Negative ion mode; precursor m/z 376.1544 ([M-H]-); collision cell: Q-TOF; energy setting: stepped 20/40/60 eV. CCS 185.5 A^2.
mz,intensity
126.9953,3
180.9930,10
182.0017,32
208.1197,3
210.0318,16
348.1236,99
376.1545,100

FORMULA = C18H24ClN5O2
SMILES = CCOc1cc(Cl)ccc1CNC(=O)N1CCC(c2nncn2C)CC1
